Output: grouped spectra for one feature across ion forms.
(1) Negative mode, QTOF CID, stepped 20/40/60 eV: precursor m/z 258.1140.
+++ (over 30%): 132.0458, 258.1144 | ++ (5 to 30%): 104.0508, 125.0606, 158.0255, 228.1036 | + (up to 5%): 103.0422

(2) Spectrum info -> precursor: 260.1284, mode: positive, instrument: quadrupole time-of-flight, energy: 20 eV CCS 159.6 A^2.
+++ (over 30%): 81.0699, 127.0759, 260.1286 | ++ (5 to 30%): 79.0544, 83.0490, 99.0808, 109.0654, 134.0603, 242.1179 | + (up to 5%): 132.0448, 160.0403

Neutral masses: 259.1213 from 258.1140 as [M-H]-, 259.1211 from 260.1284 as [M+H]+.
{"formula": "C15H17NO3", "fragments": "from the [M+H]+ precursor, 127.0759 C7H11O2+; 109.0654 C7H9O+; 99.0808 C6H11O+; 83.0490 C5H7O+; 81.0699 C6H9+", "smiles": "O=C(Nc1ccc2ccoc2c1)C1CCCOCC1"}
